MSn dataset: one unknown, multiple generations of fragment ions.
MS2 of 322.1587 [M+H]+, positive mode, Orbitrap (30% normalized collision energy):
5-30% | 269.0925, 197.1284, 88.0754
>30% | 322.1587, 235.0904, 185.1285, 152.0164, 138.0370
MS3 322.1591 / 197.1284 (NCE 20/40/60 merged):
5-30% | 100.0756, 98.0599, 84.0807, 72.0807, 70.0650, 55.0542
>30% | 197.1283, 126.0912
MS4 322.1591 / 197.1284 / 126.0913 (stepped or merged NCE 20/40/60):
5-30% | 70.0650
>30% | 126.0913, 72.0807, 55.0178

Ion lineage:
C16H24N3O2S+, minus C6H7NS gives C10H17N2O2+, minus C3H5NO gives C7H12NO+
Elemental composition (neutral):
C16H23N3O2S
Top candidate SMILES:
O=C(C1CN(Cc2nc3c(s2)CCC3)CCO1)N1CCCC1
